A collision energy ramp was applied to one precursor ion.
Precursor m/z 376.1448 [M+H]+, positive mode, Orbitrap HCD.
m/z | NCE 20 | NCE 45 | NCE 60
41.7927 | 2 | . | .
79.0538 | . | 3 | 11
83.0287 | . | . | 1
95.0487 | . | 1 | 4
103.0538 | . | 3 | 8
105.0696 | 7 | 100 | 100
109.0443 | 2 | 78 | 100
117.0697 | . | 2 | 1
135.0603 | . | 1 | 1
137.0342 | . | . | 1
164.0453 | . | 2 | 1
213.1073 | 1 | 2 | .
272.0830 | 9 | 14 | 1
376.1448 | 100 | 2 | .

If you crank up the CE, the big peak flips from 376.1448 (C22H19FN3O2+) to 109.0443 (C7H6F+).
FORMULA: C22H18FN3O2
SMILES: O=c1c2ncccc2n(Cc2ccccc2F)c(=O)n1CCc1ccccc1
